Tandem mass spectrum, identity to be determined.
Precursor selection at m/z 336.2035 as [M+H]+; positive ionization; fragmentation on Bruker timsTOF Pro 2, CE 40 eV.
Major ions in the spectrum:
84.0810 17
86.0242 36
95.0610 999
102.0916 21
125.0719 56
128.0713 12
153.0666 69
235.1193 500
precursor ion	C16H26N5O3+
fragments	235.1193 C11H15N4O2+; 153.0666 C7H9N2O2+; 125.0719 C6H9N2O+; 95.0610 C5H7N2+; 86.0242 C3H4NO2+
formula	C16H25N5O3
rdbe	7
groups	lactam, alcohol, urea, pyrrolidine, imidazole
smiles	CC1CC(O)CN1C(=O)NC1CCCN(Cc2nccn2C)C1=O
